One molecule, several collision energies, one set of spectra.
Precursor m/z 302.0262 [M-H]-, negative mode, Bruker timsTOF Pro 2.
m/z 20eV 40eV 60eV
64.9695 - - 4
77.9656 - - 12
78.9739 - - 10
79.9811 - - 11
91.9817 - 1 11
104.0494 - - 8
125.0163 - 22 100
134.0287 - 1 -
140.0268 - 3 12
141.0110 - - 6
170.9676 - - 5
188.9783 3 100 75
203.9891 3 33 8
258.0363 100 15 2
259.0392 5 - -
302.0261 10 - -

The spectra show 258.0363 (C11H13ClNO2S-) as the strongest signal at low energy, with 125.0163 (C7H6Cl-) taking its place at high energy.
Assign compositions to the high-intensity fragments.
258.0363 C11H13ClNO2S-; 203.9891 C7H7ClNO2S-; 188.9783 C7H6ClO2S-; 125.0163 C7H6Cl-; 91.9817 CH2NO2S-; 79.9811 H2NO2S-; 77.9656 NO2S-
What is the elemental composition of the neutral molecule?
C12H14ClNO4S
Structure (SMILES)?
Cc1ccc(Cl)cc1S(=O)(=O)N1CCC(C(=O)O)C1
